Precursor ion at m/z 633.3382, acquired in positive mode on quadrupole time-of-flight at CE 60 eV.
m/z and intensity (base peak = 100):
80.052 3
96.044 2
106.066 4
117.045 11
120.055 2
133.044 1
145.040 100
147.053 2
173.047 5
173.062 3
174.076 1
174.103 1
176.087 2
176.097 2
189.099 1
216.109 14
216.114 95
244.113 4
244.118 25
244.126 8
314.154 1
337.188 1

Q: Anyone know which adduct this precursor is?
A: [2M+H]+
Q: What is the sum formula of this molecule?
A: C15H20N6O2
Q: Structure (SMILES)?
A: c1ncc(-n2ccnn2)cc1C(=O)NC(C(=O)NCC)C(C)C
